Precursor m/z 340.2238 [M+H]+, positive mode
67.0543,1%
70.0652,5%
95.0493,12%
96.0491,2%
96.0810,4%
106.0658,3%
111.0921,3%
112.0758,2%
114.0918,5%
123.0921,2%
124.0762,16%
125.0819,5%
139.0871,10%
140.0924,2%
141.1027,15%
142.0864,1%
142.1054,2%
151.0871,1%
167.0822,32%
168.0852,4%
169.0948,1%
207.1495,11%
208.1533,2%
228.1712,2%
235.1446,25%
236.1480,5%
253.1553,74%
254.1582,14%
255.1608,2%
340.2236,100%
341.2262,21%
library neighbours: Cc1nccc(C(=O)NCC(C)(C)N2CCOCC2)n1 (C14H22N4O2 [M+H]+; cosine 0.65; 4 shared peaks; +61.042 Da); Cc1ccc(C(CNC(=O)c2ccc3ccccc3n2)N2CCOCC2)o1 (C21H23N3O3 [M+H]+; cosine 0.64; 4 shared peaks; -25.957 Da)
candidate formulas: C10H29N9O2S (+0.1 ppm), C17H29N3O4 (+2.1 ppm), C15H31F2N3OS (+2.8 ppm), C12H30ClN7O2 (+4.6 ppm), C15H28F3N3O2 (+9.3 ppm); 23 CHNOPSFCl formulas within 10 ppm
formula: C17H29N3O4
smiles: O=C1C(NC(=O)C2(O)CCCC2)CCCN1CCN1CCOCC1
instrument: Bruker timsTOF Pro 2
collision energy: stepped 20/40/60 eV
ccs: 175.1
